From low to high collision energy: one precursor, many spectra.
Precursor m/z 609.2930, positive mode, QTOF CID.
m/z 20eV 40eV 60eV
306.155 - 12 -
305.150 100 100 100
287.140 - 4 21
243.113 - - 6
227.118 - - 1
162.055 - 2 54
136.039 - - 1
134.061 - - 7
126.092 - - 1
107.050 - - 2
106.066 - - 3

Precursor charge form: [2M+H]+. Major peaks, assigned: 305.150 C16H21N2O4+, 287.140 C16H19N2O3+, 162.055 C9H8NO2+. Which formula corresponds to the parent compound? C16H20N2O4. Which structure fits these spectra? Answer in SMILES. O=C(O)CC1CCN(C(=O)c2cc(C3CC3)[nH]c(=O)c2)CC1.
